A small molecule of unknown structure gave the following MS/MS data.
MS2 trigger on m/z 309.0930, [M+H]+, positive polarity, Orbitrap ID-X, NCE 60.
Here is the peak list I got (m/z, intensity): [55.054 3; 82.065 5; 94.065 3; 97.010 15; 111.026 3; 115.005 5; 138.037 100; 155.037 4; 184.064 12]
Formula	C14H17ClN4S
Smiles	Clc1cnn(CC2CN(Cc3nc4c(s3)CCC4)C2)c1
